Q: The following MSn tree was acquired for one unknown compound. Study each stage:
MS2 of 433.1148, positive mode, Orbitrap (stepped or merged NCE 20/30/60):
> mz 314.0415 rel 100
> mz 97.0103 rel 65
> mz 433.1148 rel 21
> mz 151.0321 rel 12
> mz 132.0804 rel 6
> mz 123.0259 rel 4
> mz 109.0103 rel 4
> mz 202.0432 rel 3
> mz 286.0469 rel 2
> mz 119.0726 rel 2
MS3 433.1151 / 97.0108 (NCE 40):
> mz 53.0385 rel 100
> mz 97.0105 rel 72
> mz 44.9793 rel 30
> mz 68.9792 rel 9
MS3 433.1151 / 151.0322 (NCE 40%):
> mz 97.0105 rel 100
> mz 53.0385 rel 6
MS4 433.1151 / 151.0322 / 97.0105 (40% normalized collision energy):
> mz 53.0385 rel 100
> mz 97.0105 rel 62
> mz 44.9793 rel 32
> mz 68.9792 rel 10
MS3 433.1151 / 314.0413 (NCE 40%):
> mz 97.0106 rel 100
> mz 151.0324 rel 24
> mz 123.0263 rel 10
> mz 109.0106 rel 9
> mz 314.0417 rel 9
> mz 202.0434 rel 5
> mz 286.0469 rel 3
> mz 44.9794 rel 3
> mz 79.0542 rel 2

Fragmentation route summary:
C23H21N4OS2+, minus C18H16N4OS gives C5H5S+
C23H21N4OS2+, minus C8H9N gives C15H12N3OS2+
Adduct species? [M+H]+. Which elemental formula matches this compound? C23H20N4OS2. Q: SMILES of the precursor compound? c12ccccc1CCN2C(=O)CSc1nnc(Cc2cccs2)n1-c1ccccc1. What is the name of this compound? 2-(2,3-dihydro-1H-indol-1-yl)-2-oxoethyl4-phenyl-5-(2-thienylmethyl)-4H-1,2,4-triazol-3-ylsulfide.
